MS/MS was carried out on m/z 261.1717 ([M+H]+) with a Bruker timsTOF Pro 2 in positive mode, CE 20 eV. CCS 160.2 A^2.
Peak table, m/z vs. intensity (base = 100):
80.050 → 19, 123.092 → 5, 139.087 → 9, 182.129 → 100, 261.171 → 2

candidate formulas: C11H21FN4O2 (-1.7 ppm), C14H20N4O (+2.7 ppm), C14H28S2 (+4.5 ppm), C7H17FN10 (+8.7 ppm); 8 CHNOPSFCl formulas within 10 ppm
formula: C14H20N4O
precursor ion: C14H21N4O+
fragments: 182.129 C9H16N3O+, 139.087 C7H11N2O+, 80.050 C5H6N+
smiles: Cc1n[nH]c(C)c1C1COCCN1Cc1cc[nH]c1
